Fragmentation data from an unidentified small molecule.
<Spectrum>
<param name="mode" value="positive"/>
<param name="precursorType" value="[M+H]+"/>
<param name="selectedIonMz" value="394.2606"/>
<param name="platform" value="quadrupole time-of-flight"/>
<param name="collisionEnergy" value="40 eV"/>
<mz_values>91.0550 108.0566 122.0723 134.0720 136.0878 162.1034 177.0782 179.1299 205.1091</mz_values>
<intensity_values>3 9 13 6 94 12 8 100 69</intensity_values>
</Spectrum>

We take [M+H]+, so the intact neutral weighs 394.2606 - 1.0073 = 393.2533 Da.
Elemental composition C23H31N5O (+1.2 ppm, RDBE 11), picked from 24 formulas within 10 ppm.
Top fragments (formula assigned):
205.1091 C10H13N4O+, loss of C13H19N
179.1299 C9H15N4+, loss of C14H17NO
162.1034 C9H12N3+, loss of C14H20N2O
136.0878 C7H10N3+, loss of C16H22N2O
122.0723 C6H8N3+, loss of C17H24N2O
Assign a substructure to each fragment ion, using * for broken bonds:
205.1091 *C(=O)N1CCCN(c2cccnn2)CC1
179.1299 *N1CCCN(c2cccnn2)CC1
162.1034 *CCCN(CC*)c1cccnn1
Hence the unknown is C(=O)(NCC1(Cc2ccccc2)CCCC1)N1CCCN(c2cccnn2)CC1, corresponding to C23H31N5O.
